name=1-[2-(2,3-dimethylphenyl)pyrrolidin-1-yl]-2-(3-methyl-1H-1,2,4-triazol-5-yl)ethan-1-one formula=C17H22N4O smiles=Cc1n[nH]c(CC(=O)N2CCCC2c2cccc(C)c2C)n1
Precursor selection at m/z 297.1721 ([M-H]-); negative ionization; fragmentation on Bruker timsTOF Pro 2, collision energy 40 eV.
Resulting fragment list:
strong (>30%): 96.057 [C4H6N3-] 122.036 [C5H4N3O-]
medium (5-30%): 94.041 [C4H4N3-]
weak (<5%): 95.049 [C6H7O-] 297.171 [C17H21N4O-]
